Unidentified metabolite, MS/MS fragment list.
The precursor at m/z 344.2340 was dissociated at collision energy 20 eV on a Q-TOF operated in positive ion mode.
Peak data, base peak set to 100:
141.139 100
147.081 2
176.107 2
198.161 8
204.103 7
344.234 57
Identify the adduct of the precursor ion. [M+H]+. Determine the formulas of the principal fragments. 204.103 C12H14NO2+, 198.161 C10H20N3O+, 141.139 C8H17N2+. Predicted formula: C20H29N3O2. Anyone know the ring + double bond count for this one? 8. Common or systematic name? N-(2-{2,8-diazaspiro[4.5]decan-8-yl}-2-oxoethyl)-3-(4-methylphenyl)propanamide. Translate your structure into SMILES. Cc1ccc(CCC(=O)NCC(=O)N2CCC3(CCNC3)CC2)cc1.
